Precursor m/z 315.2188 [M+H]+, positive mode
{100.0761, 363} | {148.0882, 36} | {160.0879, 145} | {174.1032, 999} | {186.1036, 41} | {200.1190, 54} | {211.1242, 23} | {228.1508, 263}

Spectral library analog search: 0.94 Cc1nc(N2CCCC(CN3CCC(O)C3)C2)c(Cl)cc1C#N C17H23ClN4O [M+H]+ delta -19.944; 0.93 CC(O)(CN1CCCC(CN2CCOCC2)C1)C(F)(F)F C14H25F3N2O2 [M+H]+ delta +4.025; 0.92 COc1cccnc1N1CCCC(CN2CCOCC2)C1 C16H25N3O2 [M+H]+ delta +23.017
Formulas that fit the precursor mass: C10H28ClFN8 (+1.8 ppm), C18H26N4O (+2.7 ppm), C18H34S2 (+4.2 ppm), C12H28F2N4O3 (-4.5 ppm); 13 CHNOPSFCl formulas within 10 ppm
What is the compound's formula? C18H26N4O
Candidate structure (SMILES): Cc1cc(C)c(C#N)c(N2CCCC(CN3CCOCC3)C2)n1
Which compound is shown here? 4,6-dimethyl-2-{3-[(morpholin-4-yl)methyl]piperidin-1-yl}pyridine-3-carbonitrile
Which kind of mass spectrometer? Bruker timsTOF Pro 2
Energy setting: 40 eV
Collision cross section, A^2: 175.9
